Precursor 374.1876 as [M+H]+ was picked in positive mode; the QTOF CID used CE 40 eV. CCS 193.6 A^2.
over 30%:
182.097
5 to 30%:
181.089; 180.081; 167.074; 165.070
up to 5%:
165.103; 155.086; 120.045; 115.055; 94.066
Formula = C23H23N3O2
Smiles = CCNC(=O)c1cccc(NC(=O)CNc2ccccc2-c2ccccc2)c1
